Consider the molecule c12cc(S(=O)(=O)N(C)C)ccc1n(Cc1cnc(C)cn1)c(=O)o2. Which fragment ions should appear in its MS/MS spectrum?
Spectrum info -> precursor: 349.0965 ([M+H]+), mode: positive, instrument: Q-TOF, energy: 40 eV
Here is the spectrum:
107.0605 (100) C6H7N2+; 80.0494 (33); 240.0768 (6) C13H10N3O2+; 241.0850 (4); 184.0877 (4) C11H10N3+; 212.0819 (4) C12H10N3O+; 66.0340 (3); 120.0445 (3) C7H6NO+
